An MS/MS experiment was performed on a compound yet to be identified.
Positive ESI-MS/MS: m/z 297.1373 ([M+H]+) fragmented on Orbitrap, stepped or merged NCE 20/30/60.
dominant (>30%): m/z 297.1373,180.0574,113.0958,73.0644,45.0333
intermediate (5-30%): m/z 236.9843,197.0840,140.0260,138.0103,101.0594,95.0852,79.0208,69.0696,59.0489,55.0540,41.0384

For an [M+H]+ ion, the uncharged species has mass 297.1373 - 1.0073 = 296.1300 Da.
13 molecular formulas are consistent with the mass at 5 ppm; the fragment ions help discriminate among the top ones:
C10H18F2N4O4 +1.4 ppm, 95%
C15H21ClN2O2 +2.9 ppm, 95%
C14H21N2O3P +3.5 ppm, 95%
In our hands C15H21ClN2O2 and C10H18F2N4O4 covered the product ions equally; we went with C15H21ClN2O2 (+2.9 ppm, RDBE 6).
Formulas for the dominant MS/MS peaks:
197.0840 C10H14ClN2+, loss of C5H8O2
180.0574 C10H11ClN+, loss of C5H11NO2
138.0103 C7H5ClN+, loss of C8H17NO2
73.0644 C4H9O+, loss of C11H13ClN2O
45.0333 C2H5O+, loss of C13H17ClN2O
Fragment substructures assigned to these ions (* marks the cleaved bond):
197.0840 *NC1CCN(c2ccc(Cl)cc2)C1
180.0574 *C1CCN(c2ccc(Cl)cc2)C1
73.0644 *C(C)COC
Taken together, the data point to COCC(C)C(=O)NC1CCN(c2ccc(Cl)cc2)C1 (C15H21ClN2O2).
